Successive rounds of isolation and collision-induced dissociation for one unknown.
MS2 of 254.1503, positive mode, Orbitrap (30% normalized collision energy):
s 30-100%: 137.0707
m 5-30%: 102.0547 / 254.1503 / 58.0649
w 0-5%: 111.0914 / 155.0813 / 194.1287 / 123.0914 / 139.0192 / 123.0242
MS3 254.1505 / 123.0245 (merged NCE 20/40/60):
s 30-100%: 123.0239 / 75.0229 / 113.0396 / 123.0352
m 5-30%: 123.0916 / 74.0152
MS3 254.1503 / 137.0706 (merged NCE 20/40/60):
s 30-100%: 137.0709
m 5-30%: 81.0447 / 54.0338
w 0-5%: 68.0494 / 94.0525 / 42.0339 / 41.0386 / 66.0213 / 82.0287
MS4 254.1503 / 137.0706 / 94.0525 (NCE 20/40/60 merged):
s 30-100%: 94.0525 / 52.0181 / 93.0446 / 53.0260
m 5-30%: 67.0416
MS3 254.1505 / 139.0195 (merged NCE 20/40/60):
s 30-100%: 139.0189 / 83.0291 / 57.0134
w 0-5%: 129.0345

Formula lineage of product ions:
C12H20N3O3+, minus C5H11NO2 gives C7H9N2O+, minus C2H3O gives C5H6N2+
Anyone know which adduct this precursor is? [M+H]+. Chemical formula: C12H19N3O3. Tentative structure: CCc1cc(C(=O)N(CC)CCC(=O)O)n(C)n1.
